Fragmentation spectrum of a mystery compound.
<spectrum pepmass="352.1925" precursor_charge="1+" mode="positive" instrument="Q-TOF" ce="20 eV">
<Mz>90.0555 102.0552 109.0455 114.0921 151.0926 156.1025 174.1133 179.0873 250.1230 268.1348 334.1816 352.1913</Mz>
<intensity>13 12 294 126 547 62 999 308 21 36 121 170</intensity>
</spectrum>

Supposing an [M+H]+ ion, M works out to 352.1925 - 1.0073 = 351.1852 Da.
Exam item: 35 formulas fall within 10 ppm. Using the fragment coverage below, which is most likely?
C19H26FNO4 +1.8 ppm, 98%
C13H27FN5O3P +4.8 ppm, 87%
C12H23F2N7O3 +6.2 ppm, 88%
In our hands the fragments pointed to C19H26FNO4: +1.8 ppm, RDBE 7.
Can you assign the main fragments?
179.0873 C11H12FO+, loss of C8H15NO3
174.1133 C8H16NO3+, loss of C11H11FO
151.0926 C10H12F+, loss of C9H15NO4
114.0921 C6H12NO+, loss of C13H15FO3
109.0455 C7H6F+, loss of C12H21NO4; fluorobenzyl
Pieces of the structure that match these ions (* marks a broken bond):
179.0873 *C(=O)C(C)CCc1ccccc1F
174.1133 *N(CCC(=O)O)C1CCOCC1
151.0926 *C(C)CCc1ccccc1F
114.0921 *CN(*)C1CCOCC1
Hence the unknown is CC(CCc1ccccc1F)C(=O)N(CCC(=O)O)C1CCOCC1, corresponding to C19H26FNO4.
Closely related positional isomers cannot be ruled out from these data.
